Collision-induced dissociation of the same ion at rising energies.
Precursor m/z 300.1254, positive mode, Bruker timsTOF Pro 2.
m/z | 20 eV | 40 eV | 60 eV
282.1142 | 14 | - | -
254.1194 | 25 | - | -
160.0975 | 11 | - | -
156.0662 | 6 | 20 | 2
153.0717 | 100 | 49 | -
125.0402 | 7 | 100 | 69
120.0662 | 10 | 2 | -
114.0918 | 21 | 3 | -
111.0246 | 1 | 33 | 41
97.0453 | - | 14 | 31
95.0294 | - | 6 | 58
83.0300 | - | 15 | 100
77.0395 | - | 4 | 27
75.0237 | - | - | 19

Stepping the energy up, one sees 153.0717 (C9H10FO+) lose its lead to 83.0300 (C5H4F+).
What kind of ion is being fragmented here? [M+H]+
Q: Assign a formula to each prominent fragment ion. 282.1142 C14H17FNO4+, 254.1194 C13H17FNO3+, 160.0975 C7H14NO3+, 153.0717 C9H10FO+, 125.0402 C7H6FO+, 114.0918 C6H12NO+, 111.0246 C6H4FO+, 97.0453 C6H6F+
Which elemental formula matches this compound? C14H18FNO5
What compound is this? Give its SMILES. O=C(O)C(NC(=O)C(CC)Oc1ccccc1F)C(C)O
Identify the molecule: (2S,3R)-2-[2-(2-fluorophenoxy)butanamido]-3-hydroxybutanoic acid
